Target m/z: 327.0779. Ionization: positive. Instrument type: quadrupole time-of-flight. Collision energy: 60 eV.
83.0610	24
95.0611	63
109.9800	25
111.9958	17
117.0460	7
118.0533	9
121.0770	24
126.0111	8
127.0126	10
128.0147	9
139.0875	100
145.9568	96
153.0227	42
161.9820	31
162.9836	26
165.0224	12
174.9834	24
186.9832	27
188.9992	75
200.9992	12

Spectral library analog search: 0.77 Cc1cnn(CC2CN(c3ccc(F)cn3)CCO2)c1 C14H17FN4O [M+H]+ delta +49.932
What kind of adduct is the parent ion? [M+H]+
What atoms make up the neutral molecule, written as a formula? C14H16Cl2N4O
Top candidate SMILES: Cc1cnn(CC2CN(c3ncc(Cl)cc3Cl)CCO2)c1
